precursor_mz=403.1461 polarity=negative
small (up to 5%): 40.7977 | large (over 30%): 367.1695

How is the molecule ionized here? [M+Cl]-. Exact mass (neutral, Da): 368.1770. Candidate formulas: C18H28N2O4S (-0.8 ppm), C21H24F4O (+1.0 ppm), C12H29N6O3PS (+2.0 ppm), C17H26FN4O2P (-2.8 ppm), C22H20N6 (+4.8 ppm); 33 CHNOPSFCl formulas within 5 ppm. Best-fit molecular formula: C18H28N2O4S. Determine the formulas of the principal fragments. 367.1695 C18H27N2O4S-. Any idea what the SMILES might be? COc1ccc(S(=O)(=O)NCCC(=O)NC2CCCCCCC2)cc1. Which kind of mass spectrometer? Orbitrap ID-X. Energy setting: 20% (normalized).
